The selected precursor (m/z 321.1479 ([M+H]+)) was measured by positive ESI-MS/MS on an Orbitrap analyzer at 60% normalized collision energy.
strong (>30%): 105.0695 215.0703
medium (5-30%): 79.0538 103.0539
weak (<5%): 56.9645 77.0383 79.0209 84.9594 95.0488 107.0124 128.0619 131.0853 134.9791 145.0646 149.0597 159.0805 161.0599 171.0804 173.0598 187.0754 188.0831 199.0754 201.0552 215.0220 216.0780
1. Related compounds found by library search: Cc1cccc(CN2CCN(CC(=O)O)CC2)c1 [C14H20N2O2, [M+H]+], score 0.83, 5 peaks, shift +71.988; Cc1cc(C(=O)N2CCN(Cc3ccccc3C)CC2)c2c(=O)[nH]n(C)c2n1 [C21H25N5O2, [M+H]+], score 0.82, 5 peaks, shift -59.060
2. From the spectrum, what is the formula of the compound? C21H20O3
3. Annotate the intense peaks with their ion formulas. 215.0703 C13H11O3+; 187.0754 C12H11O2+; 105.0695 C8H9+; 103.0539 C8H7+; 79.0538 C6H7+
4. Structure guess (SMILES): Cc1cccc(COc2cc(C)cc3oc(=O)c4c(c23)CCC4)c1
